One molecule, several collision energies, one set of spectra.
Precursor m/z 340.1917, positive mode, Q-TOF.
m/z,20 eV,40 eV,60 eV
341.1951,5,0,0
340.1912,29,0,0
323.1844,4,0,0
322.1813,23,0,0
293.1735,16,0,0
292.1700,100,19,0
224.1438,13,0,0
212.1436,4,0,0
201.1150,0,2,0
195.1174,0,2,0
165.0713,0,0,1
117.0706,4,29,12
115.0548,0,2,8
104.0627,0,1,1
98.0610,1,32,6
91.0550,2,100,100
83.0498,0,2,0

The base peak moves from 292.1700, C20H22NO+, at the lowest energy to 91.0550, C7H7+, at the highest.
Question: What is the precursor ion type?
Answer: [M+H]+
Question: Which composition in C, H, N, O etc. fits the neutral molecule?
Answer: C21H25NO3
Question: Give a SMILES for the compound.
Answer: O1CCC(O)(C(=O)NCC(Cc2ccccc2)c2ccccc2)CC1
